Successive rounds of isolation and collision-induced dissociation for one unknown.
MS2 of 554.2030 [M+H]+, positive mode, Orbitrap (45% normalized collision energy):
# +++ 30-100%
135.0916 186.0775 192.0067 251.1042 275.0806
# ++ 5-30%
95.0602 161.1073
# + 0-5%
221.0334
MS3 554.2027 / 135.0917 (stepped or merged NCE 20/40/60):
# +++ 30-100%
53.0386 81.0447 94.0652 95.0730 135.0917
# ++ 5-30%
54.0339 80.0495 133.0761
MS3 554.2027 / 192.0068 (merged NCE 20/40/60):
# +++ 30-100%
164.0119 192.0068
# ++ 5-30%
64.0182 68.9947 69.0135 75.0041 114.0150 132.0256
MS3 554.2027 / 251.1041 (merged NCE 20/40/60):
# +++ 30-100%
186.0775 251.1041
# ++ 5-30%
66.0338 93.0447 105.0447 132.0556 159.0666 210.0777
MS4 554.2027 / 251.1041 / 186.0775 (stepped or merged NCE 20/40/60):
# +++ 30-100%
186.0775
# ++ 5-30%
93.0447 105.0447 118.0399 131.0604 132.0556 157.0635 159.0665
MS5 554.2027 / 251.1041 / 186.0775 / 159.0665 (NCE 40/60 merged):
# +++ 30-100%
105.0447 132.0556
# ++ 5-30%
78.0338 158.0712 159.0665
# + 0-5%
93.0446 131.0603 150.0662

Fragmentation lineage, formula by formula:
C26H24F4N9O+, minus C18H13F4N7O gives C8H11N2+
C26H24F4N9O+, minus C19H22N8 gives C7H2F4NO+
Neutral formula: C26H23F4N9O. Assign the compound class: Pyridinecarboxylic acids and derivatives. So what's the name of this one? Itacitinib. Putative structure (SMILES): n1cnc(-c2cnn(C3(CC#N)CN(C4CCN(C(=O)c5ccnc(C(F)(F)F)c5F)CC4)C3)c2)c2cc[nH]c12.
